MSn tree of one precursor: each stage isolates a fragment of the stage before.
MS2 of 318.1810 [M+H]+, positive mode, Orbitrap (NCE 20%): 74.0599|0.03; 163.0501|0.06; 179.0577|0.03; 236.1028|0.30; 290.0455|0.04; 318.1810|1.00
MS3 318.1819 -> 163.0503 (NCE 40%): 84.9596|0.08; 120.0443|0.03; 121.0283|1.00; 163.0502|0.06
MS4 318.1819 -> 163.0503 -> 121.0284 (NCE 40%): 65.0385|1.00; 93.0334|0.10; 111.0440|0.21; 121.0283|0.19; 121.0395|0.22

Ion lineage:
C17H24N3O3+ -(C9H17NO)-> C8H7N2O2+ -(CH2N2)-> C7H5O2+
formula	C17H23N3O3
smiles	OC(CNC1CCCCC1)COc1ccc(-c2nnco2)cc1
